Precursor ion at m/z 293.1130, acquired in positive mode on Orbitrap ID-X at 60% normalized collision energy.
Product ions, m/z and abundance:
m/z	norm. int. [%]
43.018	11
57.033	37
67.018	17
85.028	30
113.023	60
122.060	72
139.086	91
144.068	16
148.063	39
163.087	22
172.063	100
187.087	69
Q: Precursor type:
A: [M+H]+
Q: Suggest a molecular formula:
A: C14H16N2O5
Q: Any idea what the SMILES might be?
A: COc1ccc(NC(C)=O)c(NC(=O)C2CC2C(=O)O)c1
